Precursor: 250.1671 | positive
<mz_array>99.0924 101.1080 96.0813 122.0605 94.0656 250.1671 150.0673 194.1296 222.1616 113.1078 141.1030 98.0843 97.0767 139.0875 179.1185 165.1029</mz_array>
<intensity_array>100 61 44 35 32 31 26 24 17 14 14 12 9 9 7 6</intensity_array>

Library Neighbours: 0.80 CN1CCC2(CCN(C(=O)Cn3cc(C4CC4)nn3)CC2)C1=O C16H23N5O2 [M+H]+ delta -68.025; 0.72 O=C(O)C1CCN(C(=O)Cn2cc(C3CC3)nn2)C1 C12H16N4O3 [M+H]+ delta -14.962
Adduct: [M+H]+
Formula: C12H19N5O
Smiles: CC1CN(C(=O)Cn2cc(C3CC3)nn2)CCN1
Instrument: Bruker timsTOF Pro 2
Collision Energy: 20 eV
Ccs: 163.4
